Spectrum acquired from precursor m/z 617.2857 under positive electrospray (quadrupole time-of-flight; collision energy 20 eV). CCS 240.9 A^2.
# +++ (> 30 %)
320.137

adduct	[2M+Na]+
formula	C17H19N3O2
